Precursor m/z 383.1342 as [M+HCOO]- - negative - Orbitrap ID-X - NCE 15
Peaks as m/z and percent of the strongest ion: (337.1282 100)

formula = C16H17F3N4O
fragments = 337.1282 C16H16F3N4O-
smiles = Cc1ncc(C(=O)N2CCN(c3cccc(C(F)(F)F)c3)CC2)[nH]1
